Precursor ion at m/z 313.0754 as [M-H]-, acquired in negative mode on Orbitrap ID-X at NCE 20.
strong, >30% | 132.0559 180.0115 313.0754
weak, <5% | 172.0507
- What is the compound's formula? C15H14N4O2S
- Label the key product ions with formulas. 180.0115 C8H6NO2S-, 132.0559 C7H6N3-
- Hydrogen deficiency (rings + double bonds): 11
- 2D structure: O=C(CNC(=O)c1sccc1C)Nc1nc2ccccc2[nH]1
- Record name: N-(1H-1,3-BENZODIAZOL-2-YL)-2-[(3-METHYLTHIOPHEN-2-YL)FORMAMIDO]ACETAMIDE
